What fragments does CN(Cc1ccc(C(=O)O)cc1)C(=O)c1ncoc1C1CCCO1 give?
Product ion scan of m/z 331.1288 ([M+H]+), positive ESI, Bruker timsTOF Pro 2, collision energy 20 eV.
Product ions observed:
107.0503 4
135.0447 81
148.0764 6
164.0346 2
166.0509 14
179.0824 3
195.0769 11
243.0768 7
256.0974 17
261.0872 10
274.1079 21
282.0764 3
283.1076 2
295.1080 6
313.1192 33
331.1296 100
